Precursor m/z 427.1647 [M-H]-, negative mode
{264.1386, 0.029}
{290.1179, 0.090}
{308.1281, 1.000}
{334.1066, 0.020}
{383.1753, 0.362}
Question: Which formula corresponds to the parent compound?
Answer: C26H24N2O4
Question: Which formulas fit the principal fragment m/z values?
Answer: 383.1753 C25H23N2O2-; 308.1281 C19H18NO3-; 290.1179 C19H16NO2-
Question: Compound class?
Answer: Organic oxygen compounds > Organooxygen compounds > Carbonyl compounds
Question: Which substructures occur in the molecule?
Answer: carboxylic acid; ketone; urea; benzene ring
Question: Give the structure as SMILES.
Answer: O=C(Nc1ccccc1)Nc1ccc(-c2ccc(C(=O)C3CCCC3C(=O)O)cc2)cc1
Question: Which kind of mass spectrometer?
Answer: Orbitrap ID-X
Question: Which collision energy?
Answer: 20% (normalized)
